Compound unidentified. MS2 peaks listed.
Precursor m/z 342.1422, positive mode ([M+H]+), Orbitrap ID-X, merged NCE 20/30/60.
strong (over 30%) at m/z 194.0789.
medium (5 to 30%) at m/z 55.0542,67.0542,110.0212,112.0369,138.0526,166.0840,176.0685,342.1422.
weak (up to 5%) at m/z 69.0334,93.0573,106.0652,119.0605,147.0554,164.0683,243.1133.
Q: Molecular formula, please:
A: C16H18F3N3O2
Q: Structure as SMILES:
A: c12ccccc1N(C(=O)C1CCN(CC(F)(F)F)CC1)CC(=O)N2
